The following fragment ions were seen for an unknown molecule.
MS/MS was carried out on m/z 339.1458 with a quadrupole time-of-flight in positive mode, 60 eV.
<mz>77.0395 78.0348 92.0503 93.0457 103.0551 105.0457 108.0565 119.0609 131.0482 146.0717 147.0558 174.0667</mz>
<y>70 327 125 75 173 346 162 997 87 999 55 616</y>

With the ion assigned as [M+H]+, the free molecule has mass 339.1458 - 1.0073 = 338.1385.
Only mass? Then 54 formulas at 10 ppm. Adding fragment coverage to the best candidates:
C11H18N10OS -0.2 ppm, 100%
C15H19FN4O4 -1.5 ppm, 100%
C18H18N4O3 +1.9 ppm, 100%
C13H19ClN8O +4.4 ppm, 100%
C16H15FN8 -5.5 ppm, 100%
Candidates C18H18N4O3 and C16H15FN8 share identical fragment coverage; final call C18H18N4O3 (+1.9 ppm, RDBE 12).
Breaking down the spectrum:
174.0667 C9H8N3O+, loss of C9H11NO2
146.0717 C8H8N3+, loss of C10H11NO3
131.0482 C9H7O+, loss of C9H12N4O2
103.0551 C8H7+, loss of C10H12N4O3
77.0395 C6H5+, loss of C12H14N4O3; phenyl
Fragment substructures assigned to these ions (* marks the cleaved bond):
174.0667 *C(=O)c1cnc2cc(C)nn2c1C
146.0717 *c1cnc2cc(C)nn2c1C
131.0482 *CC(C(*)=O)c1ccccc1
103.0551 *CC(*)c1ccccc1
This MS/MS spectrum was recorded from Cc1cc2ncc(C(=O)NCC(C(=O)O)c3ccccc3)c(C)n2n1, which has the formula C18H18N4O3.
